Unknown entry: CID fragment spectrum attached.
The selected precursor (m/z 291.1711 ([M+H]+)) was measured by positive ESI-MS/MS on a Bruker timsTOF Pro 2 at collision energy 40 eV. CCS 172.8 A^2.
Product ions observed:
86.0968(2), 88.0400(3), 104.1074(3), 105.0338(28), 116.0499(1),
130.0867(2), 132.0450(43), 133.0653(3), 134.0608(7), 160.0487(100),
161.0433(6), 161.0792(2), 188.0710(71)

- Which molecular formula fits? C16H22N2O3
- Can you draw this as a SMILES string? CCCN(CCO)C(=O)c1cc2ccc(OCC)cc2[nH]1
